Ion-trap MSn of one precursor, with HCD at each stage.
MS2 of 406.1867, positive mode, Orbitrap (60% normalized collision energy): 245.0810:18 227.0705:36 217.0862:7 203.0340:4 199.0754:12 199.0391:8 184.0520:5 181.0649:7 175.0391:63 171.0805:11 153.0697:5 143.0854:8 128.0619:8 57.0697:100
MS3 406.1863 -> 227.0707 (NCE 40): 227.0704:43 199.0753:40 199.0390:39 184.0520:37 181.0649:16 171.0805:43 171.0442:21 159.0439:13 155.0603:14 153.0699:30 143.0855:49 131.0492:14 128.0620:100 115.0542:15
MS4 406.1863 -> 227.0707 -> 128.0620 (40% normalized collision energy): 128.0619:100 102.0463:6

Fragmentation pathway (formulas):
C21H28NO7+ -(C7H17NO4)-> C14H11O3+
Which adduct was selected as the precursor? [M+NH4]+
What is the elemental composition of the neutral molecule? C21H24O7
What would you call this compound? Visnadine
Which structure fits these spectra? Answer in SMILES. CCC(C)C(=O)OC1C(OC(C)=O)c2c(ccc3ccc(=O)oc23)OC1(C)C
